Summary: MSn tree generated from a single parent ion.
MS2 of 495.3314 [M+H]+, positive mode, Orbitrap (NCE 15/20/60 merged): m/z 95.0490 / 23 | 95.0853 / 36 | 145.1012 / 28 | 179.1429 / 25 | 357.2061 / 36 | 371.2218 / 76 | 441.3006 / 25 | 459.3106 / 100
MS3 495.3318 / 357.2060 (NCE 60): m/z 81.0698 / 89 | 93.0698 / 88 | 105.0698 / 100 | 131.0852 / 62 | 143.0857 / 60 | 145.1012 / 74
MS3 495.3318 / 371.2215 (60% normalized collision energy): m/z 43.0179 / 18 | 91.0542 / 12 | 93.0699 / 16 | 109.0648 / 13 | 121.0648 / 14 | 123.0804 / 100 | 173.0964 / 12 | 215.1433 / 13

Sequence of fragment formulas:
C28H47O7+, minus C6H18O3 gives C22H29O4+
C28H47O7+, minus C5H16O3 gives C23H31O4+
formula	C28H46O7
smiles	CC(CC(O)C(C)(O)C1CCC2(O)C3=CC(=O)C4CC(O)C(O)CC4(C)C3CCC12C)C(C)(C)O
name	Makisteron-A
